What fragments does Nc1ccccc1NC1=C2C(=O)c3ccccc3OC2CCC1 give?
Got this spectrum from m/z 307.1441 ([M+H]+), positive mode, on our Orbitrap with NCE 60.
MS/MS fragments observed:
105.0334 200 C7H5O+
107.0490 79 C7H7O+
121.0283 999 C7H5O2+
128.0620 148 C10H8+
129.0699 148 C10H9+
132.0682 309 C8H8N2+
133.0761 117 C8H9N2+
145.0762 96 C9H9N2+
157.0648 71 C11H9O+
181.0650 108 C13H9O+
184.0521 201 C12H8O2+
187.1232 137 C12H15N2+
197.0600 113 C13H9O2+
198.0790 89 C12H10N2O+
199.0756 906 C13H11O2+
213.1027 158 C13H13N2O+
